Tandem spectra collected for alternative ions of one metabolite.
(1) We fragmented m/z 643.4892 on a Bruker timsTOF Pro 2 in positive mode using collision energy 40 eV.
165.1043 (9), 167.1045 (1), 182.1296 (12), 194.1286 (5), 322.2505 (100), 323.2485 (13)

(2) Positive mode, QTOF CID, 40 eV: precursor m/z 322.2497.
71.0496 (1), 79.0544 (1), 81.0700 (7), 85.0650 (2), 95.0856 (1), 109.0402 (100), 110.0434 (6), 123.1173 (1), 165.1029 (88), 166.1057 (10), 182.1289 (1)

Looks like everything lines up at 321.2410 from 643.4892 as [2M+H]+; 321.2424 from 322.2497 as [M+H]+ neutral.
What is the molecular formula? C18H31N3O2. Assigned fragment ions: from the [M+H]+ precursor, 165.1029 C9H13N2O+, 109.0402 C5H5N2O+, 81.0700 C6H9+. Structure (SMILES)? n1(C(C)CC)nc(C(=O)NCC2CCCOC2C(C)C)cc1C.
